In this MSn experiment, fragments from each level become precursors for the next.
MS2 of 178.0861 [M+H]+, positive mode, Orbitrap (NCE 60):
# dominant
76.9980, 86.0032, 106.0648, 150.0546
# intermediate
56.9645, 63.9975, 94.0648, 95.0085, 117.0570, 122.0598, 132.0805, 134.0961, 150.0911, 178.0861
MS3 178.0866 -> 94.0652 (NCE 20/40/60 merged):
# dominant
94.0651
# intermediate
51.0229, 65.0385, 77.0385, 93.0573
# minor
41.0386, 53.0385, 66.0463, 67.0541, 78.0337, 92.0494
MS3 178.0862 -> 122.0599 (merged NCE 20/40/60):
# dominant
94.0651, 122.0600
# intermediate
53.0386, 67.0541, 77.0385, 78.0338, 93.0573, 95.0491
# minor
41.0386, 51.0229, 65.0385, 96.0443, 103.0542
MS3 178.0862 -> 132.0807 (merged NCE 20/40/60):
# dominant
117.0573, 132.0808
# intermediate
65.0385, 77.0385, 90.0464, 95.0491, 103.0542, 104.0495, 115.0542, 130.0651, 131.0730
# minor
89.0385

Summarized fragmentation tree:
C10H12NO2+ -(C4H4O2)-> C6H8N+
C10H12NO2+ -(C3H4O)-> C7H8NO+
C10H12NO2+ -(CH2O2)-> C9H10N+
FORMULA: C10H11NO2
SMILES: O=C(O)c1ccnc2c1CCCC2
NAME: 5,6,7,8-Tetrahydroquinoline-4-carboxylic acid
